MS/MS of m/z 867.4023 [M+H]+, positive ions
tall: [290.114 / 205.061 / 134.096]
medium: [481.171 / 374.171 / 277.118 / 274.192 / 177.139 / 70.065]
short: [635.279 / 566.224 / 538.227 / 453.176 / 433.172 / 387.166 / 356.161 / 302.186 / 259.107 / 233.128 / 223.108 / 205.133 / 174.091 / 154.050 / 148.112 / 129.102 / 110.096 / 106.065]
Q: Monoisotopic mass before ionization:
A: 866.3963
Q: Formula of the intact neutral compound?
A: C45H54N8O10
Q: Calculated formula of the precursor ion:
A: C45H55N8O10+
Q: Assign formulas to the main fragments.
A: 134.096 C9H12N+, 70.065 C4H8N+
Q: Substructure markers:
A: 70.065 = pyrrolinium (proline/pyrrolidine immonium)
Q: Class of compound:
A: Peptidomimetics / Depsipeptides
Q: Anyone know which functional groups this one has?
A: lactone, amide, lactam, ketone, aniline nitrogen, benzene ring, pyridine
Q: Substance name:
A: Pristinamycin IA
Q: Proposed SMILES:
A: CCC1NC(=O)C(NC(=O)c2ncccc2O)C(C)OC(=O)C(c2ccccc2)NC(=O)C2CC(=O)CCN2C(=O)C(Cc2ccc(N(C)C)cc2)N(C)C(=O)C2CCCN2C1=O
Q: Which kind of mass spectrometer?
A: Orbitrap ID-X
Q: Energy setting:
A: NCE 30
